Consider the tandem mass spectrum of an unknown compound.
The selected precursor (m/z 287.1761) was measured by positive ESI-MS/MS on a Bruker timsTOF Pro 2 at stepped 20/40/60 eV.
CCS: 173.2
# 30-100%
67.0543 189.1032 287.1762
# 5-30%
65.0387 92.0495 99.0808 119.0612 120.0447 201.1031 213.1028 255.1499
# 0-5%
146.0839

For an [M+H]+ ion, the uncharged species has mass 287.1761 - 1.0073 = 286.1688 Da.
Formula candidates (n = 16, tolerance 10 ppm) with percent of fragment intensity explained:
C17H22N2O2 +2.4 ppm, 100%
C15H27O3P -3.3 ppm, 84%
C7H20F2N8O2 +3.8 ppm, 71%
C12H23ClN6 +5.4 ppm, 85%
C10H19FN8O +7.8 ppm, 100%
Rather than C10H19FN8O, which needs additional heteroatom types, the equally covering C17H22N2O2 is selected (+2.4 ppm, RDBE 8).
Explaining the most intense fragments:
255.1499 C16H19N2O+, loss of methanol (CH4O)
213.1028 C13H13N2O+, loss of C4H10O
201.1031 C12H13N2O+, loss of C5H10O
189.1032 C11H13N2O+, loss of C6H10O
146.0839 C9H10N2+, loss of C8H13O2
99.0808 C6H11O+, loss of C11H12N2O
92.0495 C6H6N+, loss of C11H17NO2
67.0543 C5H7+, loss of C12H16N2O2
65.0387 C5H5+, loss of C12H18N2O2
For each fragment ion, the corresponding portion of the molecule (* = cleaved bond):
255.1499 *CC(Nc1cccc(-c2nc(C)c(C)o2)c1)C1CC1
213.1028 *CC(*)Nc1cccc(-c2nc(C)c(C)o2)c1
201.1031 *C(*)Nc1cccc(-c2nc(C)c(C)o2)c1
189.1032 *Nc1cccc(-c2nc(C)c(C)o2)c1
The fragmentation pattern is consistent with O(C)CC(Nc1cccc(-c2nc(C)c(C)o2)c1)C1CC1, formula C17H22N2O2.
